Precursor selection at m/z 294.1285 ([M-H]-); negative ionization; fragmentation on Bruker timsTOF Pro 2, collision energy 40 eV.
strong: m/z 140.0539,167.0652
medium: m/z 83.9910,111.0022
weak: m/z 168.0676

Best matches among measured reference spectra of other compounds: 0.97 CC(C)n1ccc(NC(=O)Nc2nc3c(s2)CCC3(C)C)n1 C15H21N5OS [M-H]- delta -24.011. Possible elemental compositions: C14H21N3O2S (+1.1 ppm), C11H20ClF2N5 (-5.9 ppm), C16H22ClNO2 (+6.3 ppm), C15H22NO3P (+6.9 ppm), C10H21N3O7 (-7.4 ppm); 23 CHNOPSFCl formulas within 10 ppm. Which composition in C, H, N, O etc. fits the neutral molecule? C14H21N3O2S. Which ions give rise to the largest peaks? 167.0652 C8H11N2S-; 140.0539 C7H10NS-; 111.0022 C4H3N2S-. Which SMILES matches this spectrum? CC1OCCC1NC(=O)Nc1nc2c(s1)CCC2(C)C.
